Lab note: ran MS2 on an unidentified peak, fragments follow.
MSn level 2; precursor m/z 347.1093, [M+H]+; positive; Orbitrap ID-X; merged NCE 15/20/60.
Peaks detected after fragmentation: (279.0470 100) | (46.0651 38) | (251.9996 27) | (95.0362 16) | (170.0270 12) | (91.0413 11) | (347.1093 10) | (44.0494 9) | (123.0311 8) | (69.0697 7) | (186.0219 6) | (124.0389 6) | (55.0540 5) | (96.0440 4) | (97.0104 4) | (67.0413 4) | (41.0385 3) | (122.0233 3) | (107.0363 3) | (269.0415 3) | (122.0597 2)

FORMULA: C14H22N2O4S2
SMILES: N(C)(C)S(=O)(=O)c1cc(S(C)(=O)=O)ccc1NCC1CCC1
